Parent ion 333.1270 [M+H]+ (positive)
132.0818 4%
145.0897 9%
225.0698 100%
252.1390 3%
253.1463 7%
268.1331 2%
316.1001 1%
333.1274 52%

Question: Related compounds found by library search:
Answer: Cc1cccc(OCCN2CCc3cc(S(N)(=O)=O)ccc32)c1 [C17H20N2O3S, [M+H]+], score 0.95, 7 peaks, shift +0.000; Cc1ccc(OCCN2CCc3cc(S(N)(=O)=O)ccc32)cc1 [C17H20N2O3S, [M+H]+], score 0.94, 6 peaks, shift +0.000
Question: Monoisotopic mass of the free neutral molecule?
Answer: 332.1195
Question: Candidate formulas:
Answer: C17H20N2O3S (+0.8 ppm), C11H22F2N2O5S (-6.1 ppm), C9H16F4N6O3 (-6.9 ppm), C11H20ClF3N4O2 (-8.9 ppm), C13H21F4O3P (+9.9 ppm); 71 CHNOPSFCl formulas within 10 ppm
Question: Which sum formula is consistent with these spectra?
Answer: C17H20N2O3S
Question: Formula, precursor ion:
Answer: C17H21N2O3S+
Question: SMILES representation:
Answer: Cc1ccccc1OCCN1CCc2cc(S(N)(=O)=O)ccc21
Question: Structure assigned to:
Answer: 1-[2-(2-methylphenoxy)ethyl]-2,3-dihydro-1H-indole-5-sulfonamide
Question: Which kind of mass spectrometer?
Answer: Bruker timsTOF Pro 2
Question: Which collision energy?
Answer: 20 eV
Question: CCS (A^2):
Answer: 184.1
